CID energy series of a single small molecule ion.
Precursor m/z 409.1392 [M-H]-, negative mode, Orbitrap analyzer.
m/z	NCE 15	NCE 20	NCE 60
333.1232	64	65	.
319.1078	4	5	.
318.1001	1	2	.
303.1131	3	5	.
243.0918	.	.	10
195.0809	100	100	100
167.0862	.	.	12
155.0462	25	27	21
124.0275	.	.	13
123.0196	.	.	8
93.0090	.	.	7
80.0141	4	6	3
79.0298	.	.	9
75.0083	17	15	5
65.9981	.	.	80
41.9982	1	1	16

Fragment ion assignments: 333.1232 C20H17N2O3-, 195.0809 C14H11O-, 167.0862 C13H11-, 155.0462 C6H7N2O3-, 124.0275 C5H4N2O2-, 75.0083 C2H3O3-
Which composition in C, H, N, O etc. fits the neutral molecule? C22H22N2O6
Any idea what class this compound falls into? Diphenylmethanes
Structure, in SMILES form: c1cccc(C(OC)(c2ccccc2)C(Oc2nc(OC)cc(OC)n2)C(=O)O)c1
Name: Darusentan
